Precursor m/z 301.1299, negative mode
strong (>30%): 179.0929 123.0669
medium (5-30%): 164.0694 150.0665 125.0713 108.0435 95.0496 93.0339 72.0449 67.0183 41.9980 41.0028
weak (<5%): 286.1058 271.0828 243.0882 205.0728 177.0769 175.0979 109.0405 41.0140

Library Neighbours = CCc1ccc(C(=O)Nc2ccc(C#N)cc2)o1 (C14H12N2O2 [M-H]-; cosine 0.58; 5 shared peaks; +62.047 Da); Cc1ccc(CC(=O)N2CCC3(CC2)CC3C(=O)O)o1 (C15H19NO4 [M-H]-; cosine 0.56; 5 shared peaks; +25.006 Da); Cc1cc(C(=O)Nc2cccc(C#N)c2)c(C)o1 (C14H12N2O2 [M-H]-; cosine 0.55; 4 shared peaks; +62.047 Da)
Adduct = [M-H]-
Neutral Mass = 302.1379
Candidate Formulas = C12H22ClF3N2O (-0.3 ppm), C11H23FO8 (-1.7 ppm), C10H18F4N4O2 (+1.9 ppm), C15H18N4O3 (-2.4 ppm); 16 CHNOPSFCl formulas within 5 ppm
Formula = C15H18N4O3
Precursor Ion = C15H17N4O3-
Fragments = 179.0929 C8H11N4O-, 123.0669 C5H7N4-, 72.0449 C3H6NO-
Smiles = Cc1cc(C(=O)Nc2nn(C)c3c2CC(C)C(=O)N3)c(C)o1
Instrument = Orbitrap ID-X
Collision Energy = 60% (normalized)
